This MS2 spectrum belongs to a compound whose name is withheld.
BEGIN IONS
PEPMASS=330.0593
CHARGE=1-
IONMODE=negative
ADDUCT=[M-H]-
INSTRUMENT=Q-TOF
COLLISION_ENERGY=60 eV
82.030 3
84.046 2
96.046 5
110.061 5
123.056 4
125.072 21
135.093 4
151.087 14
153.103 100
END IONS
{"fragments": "153.103 C8H13N2O-; 151.087 C8H11N2O-; 125.072 C6H9N2O-; 110.061 C6H8NO-; 96.046 C5H6NO-", "formula": "C12H17N3O4S2", "rdbe": "6", "smiles": "Cc1[nH]c(=O)sc1S(=O)(=O)N1CCCC1C(=O)NC1CC1", "name": "N-cyclopropyl-1-[(4-methyl-2-oxo-2,3-dihydro-1,3-thiazol-5-yl)sulfonyl]pyrrolidine-2-carboxamide"}
